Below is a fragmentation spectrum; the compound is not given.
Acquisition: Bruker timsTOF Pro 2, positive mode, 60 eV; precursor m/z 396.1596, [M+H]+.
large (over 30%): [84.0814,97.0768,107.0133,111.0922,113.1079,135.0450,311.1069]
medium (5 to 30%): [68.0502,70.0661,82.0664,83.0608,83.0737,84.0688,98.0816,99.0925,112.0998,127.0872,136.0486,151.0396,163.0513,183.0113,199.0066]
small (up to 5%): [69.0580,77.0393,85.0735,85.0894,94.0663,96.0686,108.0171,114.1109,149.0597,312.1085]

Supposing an [M+H]+ ion, M works out to 396.1596 - 1.0073 = 395.1523 Da.
Got 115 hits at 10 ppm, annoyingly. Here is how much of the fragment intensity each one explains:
C18H25N3O5S +2.1 ppm, 91%
C16H27F2N3O2S2 +2.7 ppm, 90%
C20H22N5O2P +3.1 ppm, 89%
Both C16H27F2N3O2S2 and C18H25N3O5S rationalize the MS/MS pattern to the same extent, and the correct formula is C18H25N3O5S (+2.1 ppm, RDBE 8).
Annotated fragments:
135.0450 C8H7O2+, loss of C10H19N3O3S
113.1079 C6H13N2+, loss of C12H13NO5S
111.0922 C6H11N2+, loss of C12H15NO5S
97.0768 C5H9N2+, loss of C13H17NO5S
84.0814 C5H10N+, loss of C13H16N2O5S
Portions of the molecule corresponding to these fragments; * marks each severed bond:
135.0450 *c1ccc2c(c1)OCCO2
113.1079 *C(C)N1CCN(*)CC1
111.0922 *C(C)N1CCN(*)CC1
Taken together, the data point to 2-[4-(2,3-dihydro-1,4-benzodioxine-6-sulfonyl)piperazin-1-yl]-N-(prop-2-en-1-yl)propanamide (C18H25N3O5S; C=CCNC(=O)C(C)N1CCN(S(=O)(=O)c2ccc3c(c2)OCCO3)CC1).
